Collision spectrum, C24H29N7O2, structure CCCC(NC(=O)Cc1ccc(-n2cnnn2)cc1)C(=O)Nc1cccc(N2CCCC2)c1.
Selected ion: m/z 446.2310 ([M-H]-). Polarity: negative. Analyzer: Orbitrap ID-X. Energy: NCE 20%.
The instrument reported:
high [above 30% of base peak] at m/z 260.1762 [C15H22N3O-], 284.1146 [C14H14N5O2-], 286.1555 [C16H20N3O2-].
mid [5-30%] at m/z 157.0400, 159.0669 [C8H7N4-], 185.0461 [C9H5N4O-], 213.1026 [C13H13N2O-], 256.1083 [C14H14N3O2-], 418.2245, 446.2310 [C24H28N7O2-].
low [below 5%] at m/z 122.0606 [C7H8NO-], 129.0453 [C8H5N2-].
